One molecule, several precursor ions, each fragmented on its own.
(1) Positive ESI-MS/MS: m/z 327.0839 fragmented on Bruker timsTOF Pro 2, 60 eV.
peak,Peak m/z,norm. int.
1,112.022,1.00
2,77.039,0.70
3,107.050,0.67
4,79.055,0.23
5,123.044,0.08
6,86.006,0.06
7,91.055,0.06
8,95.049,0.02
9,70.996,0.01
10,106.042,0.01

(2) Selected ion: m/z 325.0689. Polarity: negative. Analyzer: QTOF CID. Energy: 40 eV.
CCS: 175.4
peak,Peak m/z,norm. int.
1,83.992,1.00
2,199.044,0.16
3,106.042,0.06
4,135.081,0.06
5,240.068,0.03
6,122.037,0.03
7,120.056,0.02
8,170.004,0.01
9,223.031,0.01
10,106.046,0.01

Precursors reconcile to 326.0766 from 327.0839 as [M+H]+, 326.0762 from 325.0689 as [M-H]-.
1. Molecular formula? C14H18N2O3S2
2. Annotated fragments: from the [M+H]+ precursor, 112.022 C5H6NS+; 107.050 C7H7O+; 86.006 C3H4NS+; 79.055 C6H7+; 77.039 C6H5+
3. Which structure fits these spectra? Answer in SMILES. CCOc1ccc(S(=O)(=O)NC(C)c2nccs2)c(C)c1
4. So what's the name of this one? 4-ethoxy-2-methyl-N-[(1S)-1-(1,3-thiazol-2-yl)ethyl]benzene-1-sulfonamide
